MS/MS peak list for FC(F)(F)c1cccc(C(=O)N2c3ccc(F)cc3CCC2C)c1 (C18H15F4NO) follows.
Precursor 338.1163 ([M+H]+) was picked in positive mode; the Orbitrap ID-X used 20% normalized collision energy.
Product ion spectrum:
Mass | INTENSITY
---: | ---:
173.0205 | 14
338.1159 | 100
